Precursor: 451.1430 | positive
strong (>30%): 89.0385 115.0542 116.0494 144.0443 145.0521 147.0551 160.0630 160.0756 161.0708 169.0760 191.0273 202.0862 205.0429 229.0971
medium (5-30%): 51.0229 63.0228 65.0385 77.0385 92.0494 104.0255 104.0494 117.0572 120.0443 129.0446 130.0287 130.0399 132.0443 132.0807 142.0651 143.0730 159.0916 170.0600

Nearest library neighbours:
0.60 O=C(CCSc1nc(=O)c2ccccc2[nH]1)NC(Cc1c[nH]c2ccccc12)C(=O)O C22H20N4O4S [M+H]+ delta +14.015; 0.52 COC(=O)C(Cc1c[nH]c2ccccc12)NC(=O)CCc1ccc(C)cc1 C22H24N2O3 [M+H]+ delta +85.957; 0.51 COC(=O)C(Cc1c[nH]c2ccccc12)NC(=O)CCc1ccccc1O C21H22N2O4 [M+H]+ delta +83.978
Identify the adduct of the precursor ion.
[M+H]+
Which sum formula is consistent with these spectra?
C23H22N4O4S
Main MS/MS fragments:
169.0760 C11H9N2+, 160.0756 C10H10NO+, 160.0630 C9H8N2O+, 147.0551 C8H7N2O+, 144.0443 C9H6NO+
Record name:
methyl rac-(2S)-3-(1H-indol-3-yl)-2-[[2-[(4-oxo-3H-quinazolin-2-yl)methylsulfanyl]acetyl]amino]propanoate
Assigned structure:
c1ccc2c(=O)nc(CSCC(=O)NC(Cc3c[nH]c4ccccc34)C(=O)OC)[nH]c2c1
Instrument:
Orbitrap ID-X, MSn scans merged into one pseudo-MS2
Energy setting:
stepped or merged NCE 20/30/40/60
